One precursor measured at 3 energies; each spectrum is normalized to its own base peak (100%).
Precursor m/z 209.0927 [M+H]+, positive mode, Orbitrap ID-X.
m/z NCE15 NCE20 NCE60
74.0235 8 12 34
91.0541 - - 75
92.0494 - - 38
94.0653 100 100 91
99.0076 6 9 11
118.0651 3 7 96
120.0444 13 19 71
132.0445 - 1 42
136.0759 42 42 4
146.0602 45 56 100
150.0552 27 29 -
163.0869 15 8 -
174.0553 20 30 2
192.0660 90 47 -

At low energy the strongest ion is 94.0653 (C6H8N+), but at high energy 146.0602 (C9H8NO+) outgrows it.
{"formula": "C10H12N2O3", "class": "Organic oxygen compounds > Organooxygen compounds > Carbonyl compounds", "smiles": "Nc1ccccc1C(=O)CC(N)C(=O)O"}
